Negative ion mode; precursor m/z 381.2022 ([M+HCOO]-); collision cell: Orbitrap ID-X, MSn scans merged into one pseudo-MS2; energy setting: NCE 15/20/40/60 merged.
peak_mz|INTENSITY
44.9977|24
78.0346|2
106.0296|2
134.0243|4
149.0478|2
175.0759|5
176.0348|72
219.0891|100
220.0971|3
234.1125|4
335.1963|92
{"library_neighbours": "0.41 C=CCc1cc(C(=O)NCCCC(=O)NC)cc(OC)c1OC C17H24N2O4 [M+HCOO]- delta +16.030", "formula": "C18H28N2O4", "precursor_ion": "C19H29N2O6-", "fragments": "335.1963 C18H27N2O4-; 176.0348 C9H6NO3-; 175.0759 C11H11O2-", "neutral_losses": "CH2O2 (formic acid from the adduct) to 335.1963", "class": "Organooxygen compounds / Carbonyl compounds", "groups": "amide; ketone; alcohol; secondary amine; benzene ring", "name": "acebutolol", "smiles": "CCCC(=O)Nc1ccc(OCC(O)CNC(C)C)c(C(C)=O)c1"}
